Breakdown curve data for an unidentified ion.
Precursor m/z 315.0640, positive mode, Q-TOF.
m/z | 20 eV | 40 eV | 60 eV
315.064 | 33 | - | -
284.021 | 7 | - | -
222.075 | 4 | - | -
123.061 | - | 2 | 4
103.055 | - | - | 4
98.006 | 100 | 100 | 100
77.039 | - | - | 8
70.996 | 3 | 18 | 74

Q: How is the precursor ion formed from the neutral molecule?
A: [M+H]+
Q: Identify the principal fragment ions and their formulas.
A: 98.006 C4H4NS+
Q: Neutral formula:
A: C13H15FN2O2S2
Q: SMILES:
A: Cc1cc(S(=O)(=O)N(C)Cc2cscn2)cc(C)c1F
